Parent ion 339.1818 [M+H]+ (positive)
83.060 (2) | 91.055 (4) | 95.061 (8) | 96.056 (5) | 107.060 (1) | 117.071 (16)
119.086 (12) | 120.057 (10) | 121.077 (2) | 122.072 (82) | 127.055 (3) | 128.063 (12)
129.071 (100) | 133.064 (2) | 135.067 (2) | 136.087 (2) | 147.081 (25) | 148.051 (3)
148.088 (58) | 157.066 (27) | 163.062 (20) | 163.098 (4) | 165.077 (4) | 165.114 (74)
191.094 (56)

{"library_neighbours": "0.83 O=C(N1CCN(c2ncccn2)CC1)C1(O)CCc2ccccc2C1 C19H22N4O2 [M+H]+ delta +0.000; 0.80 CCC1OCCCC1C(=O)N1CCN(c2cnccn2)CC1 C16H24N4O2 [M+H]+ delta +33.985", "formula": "C19H22N4O2", "fragments": "191.094 C9H11N4O+; 165.114 C8H13N4+; 163.062 C7H7N4O+; 157.066 C11H9O+; 148.088 C8H10N3+; 147.081 C10H11O+; 129.071 C10H9+; 122.072 C6H8N3+", "groups": "amide, alcohol, benzene ring, piperazine", "smiles": "c12ccccc1CC(O)(C(=O)N1CCN(c3cccnn3)CC1)CC2", "name": "2-[4-(pyridazin-3-yl)piperazine-1-carbonyl]-1,2,3,4-tetrahydronaphthalen-2-ol", "instrument": "Bruker timsTOF Pro 2", "collision_energy": "40 eV", "ccs": "180.2"}
